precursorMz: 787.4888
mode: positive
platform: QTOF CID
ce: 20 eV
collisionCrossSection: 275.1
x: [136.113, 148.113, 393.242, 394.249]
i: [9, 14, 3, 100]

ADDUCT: [2M+H]+
FORMULA: C24H31N3O2
FRAGMENTS: 394.249 C24H32N3O2+, 148.113 C10H14N+, 136.113 C9H14N+
RDBE: 11
SMILES: CCCNc1ccc(CNC(=O)N2CCCC3OC(c4ccccc4)CC32)cc1
